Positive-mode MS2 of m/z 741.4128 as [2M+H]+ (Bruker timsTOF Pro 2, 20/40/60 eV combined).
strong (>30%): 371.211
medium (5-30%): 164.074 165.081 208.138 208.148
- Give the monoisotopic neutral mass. 370.2039
- Give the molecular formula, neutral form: C17H30N4O3S
- Any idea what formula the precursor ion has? C34H61N8O6S2+
- Annotated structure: CC(C)Cn1ncc(NC(=O)N2CCS(=O)(=O)CC(C)C2)c1C(C)C
